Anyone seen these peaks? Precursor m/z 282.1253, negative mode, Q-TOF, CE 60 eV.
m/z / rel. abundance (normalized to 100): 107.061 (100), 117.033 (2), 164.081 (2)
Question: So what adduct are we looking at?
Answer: [M-H]-
Question: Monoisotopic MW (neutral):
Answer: 283.1321
Question: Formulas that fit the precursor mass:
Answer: C9H17N9S (-0.7 ppm), C10H23Cl2N5 (-1.7 ppm), C16H17N3O2 (+1.8 ppm), C14H22NO3P (-4.1 ppm), C8H22ClN7S (-7.1 ppm); 20 CHNOPSFCl formulas within 10 ppm
Question: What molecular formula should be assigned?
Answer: C16H17N3O2
Question: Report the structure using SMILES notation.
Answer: Cc1ccnc(NC(=O)CNC(=O)Cc2ccccc2)c1
